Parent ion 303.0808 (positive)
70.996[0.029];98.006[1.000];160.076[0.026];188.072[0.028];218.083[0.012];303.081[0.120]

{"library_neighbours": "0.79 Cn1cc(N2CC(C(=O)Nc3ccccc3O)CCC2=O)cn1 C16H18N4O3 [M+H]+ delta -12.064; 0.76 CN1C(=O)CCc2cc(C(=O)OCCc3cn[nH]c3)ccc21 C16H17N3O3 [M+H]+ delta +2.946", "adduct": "[M+H]+", "neutral_mass": "302.0725", "formula": "C15H14N2O3S", "fragments": "98.006 C4H4NS+", "groups": "ester, lactam, benzene ring, thiazole", "smiles": "O=C(OCc1cncs1)c1cccc(N2CCCC2=O)c1", "instrument": "Bruker timsTOF Pro 2", "collision_energy": "stepped 20/40/60 eV", "ccs": "168.1"}
